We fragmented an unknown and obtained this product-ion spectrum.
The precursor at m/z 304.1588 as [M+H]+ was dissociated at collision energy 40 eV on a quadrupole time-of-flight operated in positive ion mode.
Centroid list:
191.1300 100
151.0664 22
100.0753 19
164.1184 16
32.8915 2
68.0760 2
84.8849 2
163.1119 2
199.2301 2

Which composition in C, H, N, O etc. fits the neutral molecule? C15H21N5S
Q: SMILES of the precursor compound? CNc1cc(N2CCCC2CNCc2ccsc2)ncn1
